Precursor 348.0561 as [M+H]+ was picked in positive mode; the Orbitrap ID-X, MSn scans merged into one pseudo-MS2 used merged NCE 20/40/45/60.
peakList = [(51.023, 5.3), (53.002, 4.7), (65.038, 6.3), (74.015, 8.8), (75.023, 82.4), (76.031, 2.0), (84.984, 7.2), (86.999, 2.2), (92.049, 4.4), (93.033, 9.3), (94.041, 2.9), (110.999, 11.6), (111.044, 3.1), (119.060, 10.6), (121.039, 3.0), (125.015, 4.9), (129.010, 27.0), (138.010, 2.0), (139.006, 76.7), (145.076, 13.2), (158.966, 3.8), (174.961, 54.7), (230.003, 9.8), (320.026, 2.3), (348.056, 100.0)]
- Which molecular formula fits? C16H14ClN3O2S
- What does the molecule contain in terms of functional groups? sulfonamide, benzene ring, imidazole, aryl chloride
- Assigned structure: O=S(=O)(c1ccccc1Cl)N1CC(n2cnc3ccccc32)C1
